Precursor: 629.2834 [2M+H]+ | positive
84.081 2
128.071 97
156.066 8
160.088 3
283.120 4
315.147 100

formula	C16H18N4O3
rdbe	10
smiles	COC(=O)N1CCCC1C(=O)Nc1ccc(-c2cc[nH]n2)cc1
instrument	Bruker timsTOF Pro 2
collision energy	20/40/60 eV combined
ccs	248.0
